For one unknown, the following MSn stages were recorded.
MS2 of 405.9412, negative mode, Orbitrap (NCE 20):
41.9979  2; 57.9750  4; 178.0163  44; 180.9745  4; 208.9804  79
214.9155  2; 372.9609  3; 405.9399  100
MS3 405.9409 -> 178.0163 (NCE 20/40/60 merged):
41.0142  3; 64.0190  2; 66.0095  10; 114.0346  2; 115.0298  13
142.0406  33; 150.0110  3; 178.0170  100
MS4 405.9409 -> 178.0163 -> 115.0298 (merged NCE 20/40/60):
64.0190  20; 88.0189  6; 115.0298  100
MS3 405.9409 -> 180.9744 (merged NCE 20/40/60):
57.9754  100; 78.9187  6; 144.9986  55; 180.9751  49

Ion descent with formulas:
C16H10BrClN3OS- -(C8H5BrOS)-> C8H5ClN3-
adduct: [M-H]-
formula: C16H11BrClN3OS
smiles: O=C(CSc1n[nH]c(-c2ccccc2Cl)n1)c1ccc(Br)cc1
name: 1-(4-bromophenyl)-2-{[3-(2-chlorophenyl)-1H-1,2,4-triazol-5-yl]sulfanyl}ethanone
